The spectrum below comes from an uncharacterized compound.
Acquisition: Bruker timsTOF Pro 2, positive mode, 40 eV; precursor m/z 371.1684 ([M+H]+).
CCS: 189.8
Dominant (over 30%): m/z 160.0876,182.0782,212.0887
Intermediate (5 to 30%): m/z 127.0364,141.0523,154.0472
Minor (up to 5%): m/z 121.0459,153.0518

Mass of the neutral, [M+H]+ basis: 371.1684 - 1.0073 = 370.1611 Da
80 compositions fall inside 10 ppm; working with C20H20F2N4O (+1.6 ppm; RDBE 12).
Identify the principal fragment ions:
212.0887 C11H12F2NO+, loss of C9H9N3
182.0782 C10H10F2N+, loss of C10H11N3O
154.0472 C8H6F2N+, loss of C12H15N3O
141.0523 C8H7F2+, loss of C12H14N4O
127.0364 C7H5F2+, loss of C13H16N4O
Fragment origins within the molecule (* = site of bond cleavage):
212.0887 *CN1CCOC(c2ccc(F)cc2F)C1
141.0523 *CC(*)c1ccc(F)cc1F
127.0364 *C(*)c1ccc(F)cc1F
Verdict: Cn1c(CN2CCOC(c3ccc(F)cc3F)C2)nnc1-c1ccccc1 (formula C20H20F2N4O).
